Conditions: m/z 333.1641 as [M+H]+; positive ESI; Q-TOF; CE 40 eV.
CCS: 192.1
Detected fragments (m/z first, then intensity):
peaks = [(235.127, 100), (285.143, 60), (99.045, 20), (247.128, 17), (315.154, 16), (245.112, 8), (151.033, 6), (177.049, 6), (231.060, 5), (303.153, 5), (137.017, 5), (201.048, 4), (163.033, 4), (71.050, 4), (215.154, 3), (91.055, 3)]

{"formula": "C18H24N2O2S", "rdbe": "8", "smiles": "CC(C)(C)C1CCc2c(sc(NC(=O)C3CCOC3)c2C#N)C1"}
